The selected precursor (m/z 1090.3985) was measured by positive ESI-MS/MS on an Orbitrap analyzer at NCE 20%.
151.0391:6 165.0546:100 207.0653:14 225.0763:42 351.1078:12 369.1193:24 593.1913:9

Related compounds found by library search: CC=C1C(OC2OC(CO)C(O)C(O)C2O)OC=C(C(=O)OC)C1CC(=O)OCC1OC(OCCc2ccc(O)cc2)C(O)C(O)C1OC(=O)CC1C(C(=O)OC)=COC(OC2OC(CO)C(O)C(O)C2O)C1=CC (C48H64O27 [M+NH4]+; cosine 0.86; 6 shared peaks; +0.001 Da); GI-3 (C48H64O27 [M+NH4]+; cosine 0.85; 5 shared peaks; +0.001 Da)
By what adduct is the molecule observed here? [M+NH4]+
What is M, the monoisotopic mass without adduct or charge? 1072.3635
What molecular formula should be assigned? C48H64O27
What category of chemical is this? Lipids and lipid-like molecules / Saccharolipids
What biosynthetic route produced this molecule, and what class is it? Terpenoids / Monoterpenoids
Proposed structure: CC=C1C(OC2OC(CO)C(O)C(O)C2O)OC=C(C(=O)OC)C1CC(=O)OCC1OC(OCCc2ccc(O)cc2)C(OC(=O)CC2C(C(=O)OC)=COC(OC3OC(CO)C(O)C(O)C3O)C2=CC)C(O)C1O
What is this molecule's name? Oleonuezhenide
